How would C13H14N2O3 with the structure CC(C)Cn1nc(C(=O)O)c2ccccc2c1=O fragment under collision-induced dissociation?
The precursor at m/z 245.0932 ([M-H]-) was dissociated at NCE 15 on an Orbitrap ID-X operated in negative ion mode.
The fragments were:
102.0345 (100), 146.0243 (5), 201.1029 (84, C12H13N2O-)
